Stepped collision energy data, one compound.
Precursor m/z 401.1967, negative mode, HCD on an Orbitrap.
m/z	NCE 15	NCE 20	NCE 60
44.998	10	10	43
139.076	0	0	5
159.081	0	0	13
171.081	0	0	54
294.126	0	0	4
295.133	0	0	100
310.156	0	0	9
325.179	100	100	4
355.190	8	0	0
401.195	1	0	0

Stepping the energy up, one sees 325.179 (C21H25O3-) lose its lead to 295.133 (C19H19O3-).
Adduct	[M+HCOO]-
Fragments	325.179 C21H25O3-, 295.133 C19H19O3-, 171.081 C12H11O-, 159.081 C11H11O-
Formula	C22H28O4
Name	vamorolone
Smiles	C12(C)CC=C3C(CCC4=CC(=O)C=CC43C)C1CC(C)C2(O)C(=O)CO
